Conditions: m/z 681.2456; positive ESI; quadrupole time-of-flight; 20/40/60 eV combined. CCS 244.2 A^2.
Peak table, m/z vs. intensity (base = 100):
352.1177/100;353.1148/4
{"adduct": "[2M+Na]+", "formula": "C16H16FN5O2", "precursor_ion": "C32H32F2N10NaO4+", "fragments": "352.1177 C16H16FN5NaO2+"}
